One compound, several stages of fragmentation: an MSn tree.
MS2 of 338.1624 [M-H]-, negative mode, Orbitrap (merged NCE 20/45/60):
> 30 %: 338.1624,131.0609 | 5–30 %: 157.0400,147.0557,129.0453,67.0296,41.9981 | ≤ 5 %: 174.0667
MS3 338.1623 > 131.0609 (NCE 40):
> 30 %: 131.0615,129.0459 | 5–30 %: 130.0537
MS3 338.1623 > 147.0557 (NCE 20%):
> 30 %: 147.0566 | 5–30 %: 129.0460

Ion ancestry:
C18H20N5O2- -(C10H13N3O2)-> C8H7N2-
C18H20N5O2- -(C10H13N3O)-> C8H7N2O-
Formula	C18H21N5O2
Smiles	O=C(Cc1c[nH]c2cccnc12)NC1CC(Cn2cccn2)CC1O
